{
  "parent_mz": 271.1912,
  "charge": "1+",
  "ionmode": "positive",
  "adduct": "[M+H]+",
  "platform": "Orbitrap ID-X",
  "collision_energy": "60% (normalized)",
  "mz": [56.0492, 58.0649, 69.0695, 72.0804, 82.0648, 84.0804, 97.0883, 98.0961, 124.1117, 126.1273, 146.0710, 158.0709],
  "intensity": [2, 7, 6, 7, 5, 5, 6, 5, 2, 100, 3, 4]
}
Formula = C16H22N4
Smiles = CCN1CCC(CNc2ncnc3ccccc23)CC1
